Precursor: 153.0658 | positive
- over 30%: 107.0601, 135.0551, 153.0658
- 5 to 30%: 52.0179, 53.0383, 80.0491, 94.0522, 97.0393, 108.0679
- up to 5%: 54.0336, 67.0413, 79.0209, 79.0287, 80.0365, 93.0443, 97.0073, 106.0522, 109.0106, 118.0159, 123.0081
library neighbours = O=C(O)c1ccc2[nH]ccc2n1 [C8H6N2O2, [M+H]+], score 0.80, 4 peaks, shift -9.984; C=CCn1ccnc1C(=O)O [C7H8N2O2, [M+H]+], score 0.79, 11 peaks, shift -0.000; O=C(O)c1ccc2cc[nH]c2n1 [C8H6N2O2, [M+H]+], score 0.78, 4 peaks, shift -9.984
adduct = [M+H]+
neutral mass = 152.0586
formula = C7H8N2O2
neutral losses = H2O (water) to 135.0551, CH2O2 (formic acid (or H2O + CO)) to 107.0601
groups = carboxylic acid
smiles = c1cnc(CCC(=O)O)cn1
name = 3-(Pyrazin-2-yl)propanoic acid
instrument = Orbitrap ID-X
collision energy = NCE 20/30/60 merged
